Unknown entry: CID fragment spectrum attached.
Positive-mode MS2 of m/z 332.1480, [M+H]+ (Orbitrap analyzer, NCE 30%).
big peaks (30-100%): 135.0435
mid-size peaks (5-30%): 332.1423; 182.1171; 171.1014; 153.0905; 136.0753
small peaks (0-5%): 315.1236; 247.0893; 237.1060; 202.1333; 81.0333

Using [M+H]+, the arithmetic 332.1480 - 1.0073 gives 331.1407 Da for M.
Taking C18H21NO5 from the 24 candidates at 5 ppm (-3.8 ppm error, RDBE 9).
Explaining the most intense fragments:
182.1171 C10H16NO2+, loss of C8H6O3
153.0905 C9H13O2+, loss of C9H9NO3
136.0753 C8H10NO+, loss of C10H12O4
135.0435 C8H7O2+, loss of C10H15NO3; methylenedioxybenzyl or methoxybenzoyl
Possible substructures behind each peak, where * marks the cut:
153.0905 *C12CCC(C)(C(=O)O1)C2(C)C
135.0435 *Cc1ccc2c(c1)OCO2
So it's CC1(C)C2(C)CCC1(C(=O)NCc1ccc3c(c1)OCO3)OC2=O, which fits C18H21NO5.
